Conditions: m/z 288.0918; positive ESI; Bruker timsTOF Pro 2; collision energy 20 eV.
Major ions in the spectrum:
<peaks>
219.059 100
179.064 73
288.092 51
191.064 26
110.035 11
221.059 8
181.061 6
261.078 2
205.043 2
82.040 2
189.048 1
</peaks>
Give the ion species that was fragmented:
[M+H]+
Which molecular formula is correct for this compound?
C13H13N5OS
Candidate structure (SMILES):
Cc1cc(C)c2nc(NC(=O)Cn3cncn3)sc2c1
